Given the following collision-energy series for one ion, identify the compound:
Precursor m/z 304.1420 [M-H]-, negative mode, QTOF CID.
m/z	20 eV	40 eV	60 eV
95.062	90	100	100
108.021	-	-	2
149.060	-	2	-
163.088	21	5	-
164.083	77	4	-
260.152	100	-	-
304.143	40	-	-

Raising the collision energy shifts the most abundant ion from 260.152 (C13H18N5O-) to 95.062 (C5H7N2-).
Q: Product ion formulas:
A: 260.152 C13H18N5O-; 164.083 C8H10N3O-; 163.088 C9H11N2O-; 95.062 C5H7N2-
Q: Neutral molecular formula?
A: C14H19N5O3
Q: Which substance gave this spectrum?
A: 2-{4-[3-(3,5-dimethyl-1H-pyrazol-1-yl)butanamido]-1H-pyrazol-1-yl}acetic acid
Q: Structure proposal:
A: Cc1cc(C)n(C(C)CC(=O)Nc2cnn(CC(=O)O)c2)n1
